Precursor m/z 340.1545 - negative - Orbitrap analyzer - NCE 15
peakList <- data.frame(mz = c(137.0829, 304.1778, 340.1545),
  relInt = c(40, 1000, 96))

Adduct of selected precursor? [M+Cl]-
Formulas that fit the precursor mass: C15H23N5O2 (-0.2 ppm), C15H31NOS2 (+1.3 ppm), C10H24ClN9 (+2.6 ppm), C10H23F4N5O (+4.0 ppm), C14H27NO6 (+4.1 ppm); 6 CHNOPSFCl formulas within 5 ppm
What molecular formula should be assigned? C15H23N5O2
What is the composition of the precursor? C15H23ClN5O2-
Write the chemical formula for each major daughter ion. 304.1778 C15H22N5O2-, 137.0829 C6H9N4-
Any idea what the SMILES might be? CC(=O)NC1(C(=O)N2CCC(c3ncn[nH]3)C2)CCCCC1
